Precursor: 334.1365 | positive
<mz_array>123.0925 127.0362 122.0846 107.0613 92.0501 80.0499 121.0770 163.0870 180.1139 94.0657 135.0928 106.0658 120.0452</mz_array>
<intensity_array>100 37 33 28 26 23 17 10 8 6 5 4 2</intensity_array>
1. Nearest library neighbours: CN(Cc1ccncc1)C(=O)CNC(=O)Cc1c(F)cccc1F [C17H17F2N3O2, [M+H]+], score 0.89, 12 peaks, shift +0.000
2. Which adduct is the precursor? [M+H]+
3. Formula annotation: C17H17F2N3O2
4. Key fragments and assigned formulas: 163.0870 C9H11N2O+, 127.0362 C7H5F2+, 94.0657 C6H8N+, 80.0499 C5H6N+
5. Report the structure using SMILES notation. CN(Cc1ccncc1)C(=O)CNC(=O)Cc1ccc(F)c(F)c1
6. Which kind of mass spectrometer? Bruker timsTOF Pro 2
7. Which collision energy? 40 eV
8. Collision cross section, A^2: 165.5
